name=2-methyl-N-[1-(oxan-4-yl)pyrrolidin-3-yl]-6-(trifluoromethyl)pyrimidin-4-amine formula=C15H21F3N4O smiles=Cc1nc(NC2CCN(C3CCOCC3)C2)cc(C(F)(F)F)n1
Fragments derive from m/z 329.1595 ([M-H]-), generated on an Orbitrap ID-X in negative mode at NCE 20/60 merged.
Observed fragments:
+++ (above 30% of base peak): 176.0432 [C6H5F3N3-],329.1594 [C15H20F3N4O-] | ++ (5-30%): 202.0588 [C8H7F3N3-] | + (below 5%): 65.0139,175.0482 [C7H6F3N2-],245.1008 [C10H12F3N4-],271.1167 [C12H14F3N4-]
